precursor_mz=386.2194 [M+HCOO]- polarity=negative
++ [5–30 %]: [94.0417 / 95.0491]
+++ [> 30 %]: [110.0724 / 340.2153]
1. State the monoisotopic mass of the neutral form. 341.2216
2. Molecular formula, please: C19H27N5O
3. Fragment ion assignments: 340.2153 C19H26N5O-; 110.0724 C5H8N3-; 95.0491 C6H7O-; 94.0417 C4H4N3-
4. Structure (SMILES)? CC(C)c1nncn1CCNC(=O)C1CCCN1Cc1ccccc1
5. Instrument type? Bruker timsTOF Pro 2
6. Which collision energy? 20/40/60 eV combined
7. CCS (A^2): 198.4
